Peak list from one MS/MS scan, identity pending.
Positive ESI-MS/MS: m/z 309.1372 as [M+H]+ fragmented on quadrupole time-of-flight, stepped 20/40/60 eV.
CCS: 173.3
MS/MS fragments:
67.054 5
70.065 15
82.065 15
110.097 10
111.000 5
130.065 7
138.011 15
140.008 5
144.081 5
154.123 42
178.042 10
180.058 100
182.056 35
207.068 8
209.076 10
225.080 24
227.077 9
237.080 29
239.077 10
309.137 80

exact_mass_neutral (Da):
308.1292
Q: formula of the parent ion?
C16H22ClN2O2+
Which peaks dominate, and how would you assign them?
237.080 C12H14ClN2O+, 225.080 C11H14ClN2O+, 180.058 C10H11ClN+, 178.042 C10H9ClN+, 154.123 C9H16NO+, 138.011 C7H5ClN+, 82.065 C5H8N+, 70.065 C4H8N+
What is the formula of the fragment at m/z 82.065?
C5H8N+
Which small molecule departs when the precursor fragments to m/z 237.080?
C4H8O
Give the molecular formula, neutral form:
C16H21ClN2O2
IHD?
7
Which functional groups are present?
lactam, secondary amine, benzene ring, aryl chloride
Q: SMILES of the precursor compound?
O=C1C(NC2CCOCC2)CCCN1c1ccccc1Cl
